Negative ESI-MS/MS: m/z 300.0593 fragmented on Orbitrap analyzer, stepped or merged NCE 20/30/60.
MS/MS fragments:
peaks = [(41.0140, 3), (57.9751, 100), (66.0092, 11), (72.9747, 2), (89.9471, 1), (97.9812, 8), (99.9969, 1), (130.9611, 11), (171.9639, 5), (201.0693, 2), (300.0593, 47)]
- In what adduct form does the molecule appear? [M-H]-
- Predicted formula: C10H15N5O2S2
- What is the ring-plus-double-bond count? 6
- Which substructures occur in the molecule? amide, thioether, piperidine
- Annotation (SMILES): NC(=O)C1CCN(C(=O)CSc2nnc(N)s2)CC1
